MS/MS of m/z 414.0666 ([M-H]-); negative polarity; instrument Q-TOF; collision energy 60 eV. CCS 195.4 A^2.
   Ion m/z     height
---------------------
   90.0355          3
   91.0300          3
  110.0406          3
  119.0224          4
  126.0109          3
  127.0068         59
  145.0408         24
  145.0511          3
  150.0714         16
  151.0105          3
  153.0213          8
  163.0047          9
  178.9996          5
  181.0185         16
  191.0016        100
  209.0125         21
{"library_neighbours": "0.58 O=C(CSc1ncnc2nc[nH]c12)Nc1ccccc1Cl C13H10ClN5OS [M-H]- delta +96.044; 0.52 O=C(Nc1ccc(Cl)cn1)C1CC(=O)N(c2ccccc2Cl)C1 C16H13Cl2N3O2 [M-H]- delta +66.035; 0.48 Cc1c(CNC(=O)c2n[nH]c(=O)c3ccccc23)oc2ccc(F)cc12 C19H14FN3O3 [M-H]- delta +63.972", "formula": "C20H15ClFN3O4", "fragments": "209.0125 C9H6ClN2O2-, 191.0016 C9H4ClN2O-, 145.0408 C8H5N2O-", "smiles": "O=C(OCc1cc(=O)n2cc(Cl)ccc2n1)C1CCN(c2ccc(F)cc2)C1=O"}
